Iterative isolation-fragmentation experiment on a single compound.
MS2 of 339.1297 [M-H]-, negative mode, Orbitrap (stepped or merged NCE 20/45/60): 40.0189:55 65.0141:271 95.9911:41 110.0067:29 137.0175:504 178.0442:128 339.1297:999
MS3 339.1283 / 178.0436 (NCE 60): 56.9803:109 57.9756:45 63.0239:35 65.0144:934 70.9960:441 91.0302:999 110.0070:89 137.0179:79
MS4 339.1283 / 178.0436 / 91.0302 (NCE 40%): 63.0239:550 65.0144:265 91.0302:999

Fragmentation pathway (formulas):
C18H19N4OS-, minus C10H11NO gives C8H8N3S-
1. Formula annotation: C18H20N4OS
2. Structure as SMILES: Cc1nc(C)c(-c2cc(C(=O)NCCCc3ccccc3)n[nH]2)s1
